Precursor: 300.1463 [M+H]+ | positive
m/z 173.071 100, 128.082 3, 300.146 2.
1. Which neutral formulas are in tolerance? C10H20F3N5S (-0.4 ppm), C9H23Cl2N7 (-0.6 ppm), C15H17N5O2 (+2.7 ppm), C13H22N3O3P (-2.9 ppm), C12H21ClF3N3 (+4.7 ppm); 13 CHNOPSFCl formulas within 5 ppm
2. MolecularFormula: C15H17N5O2
3. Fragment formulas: 173.071 C10H9N2O+
4. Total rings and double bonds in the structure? 10
5. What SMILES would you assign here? CC(O)Cc1cn(CCc2nc3ccccc3c(=O)[nH]2)nn1
6. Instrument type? Orbitrap ID-X
7. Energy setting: NCE 20
